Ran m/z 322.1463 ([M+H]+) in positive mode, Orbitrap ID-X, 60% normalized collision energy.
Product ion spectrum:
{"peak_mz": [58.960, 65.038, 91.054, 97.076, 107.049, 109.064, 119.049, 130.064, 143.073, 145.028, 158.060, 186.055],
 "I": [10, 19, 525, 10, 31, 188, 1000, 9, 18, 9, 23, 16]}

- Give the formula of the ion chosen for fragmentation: C17H24NO3S+
- The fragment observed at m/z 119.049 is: C8H7O+
- The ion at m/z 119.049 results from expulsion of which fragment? C9H17NO2S
- Empirical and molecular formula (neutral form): C17H23NO3S
- What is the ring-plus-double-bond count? 7
- SMILES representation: Cc1ccccc1C(=O)N1CC(S(=O)(=O)C2CCCCC2)C1
